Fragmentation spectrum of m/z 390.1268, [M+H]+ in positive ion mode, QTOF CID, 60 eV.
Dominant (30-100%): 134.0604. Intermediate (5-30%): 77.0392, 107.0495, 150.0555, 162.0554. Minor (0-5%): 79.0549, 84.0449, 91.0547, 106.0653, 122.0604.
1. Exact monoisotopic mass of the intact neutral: 389.1187
2. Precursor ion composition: C19H18F2N3O4+
3. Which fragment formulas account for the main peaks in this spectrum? 162.0554 C9H8NO2+, 150.0555 C8H8NO2+, 134.0604 C8H8NO+, 107.0495 C7H7O+, 106.0653 C7H8N+
4. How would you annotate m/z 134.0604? C8H8NO+
5. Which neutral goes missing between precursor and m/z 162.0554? C10H10F2N2O2
6. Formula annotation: C19H17F2N3O4
7. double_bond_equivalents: 12
8. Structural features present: amide; lactam; benzene ring; aryl fluoride
9. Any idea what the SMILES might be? Fc1cc(NC(=O)CNC(=O)CCN2C(=O)COc3ccccc32)ccc1F
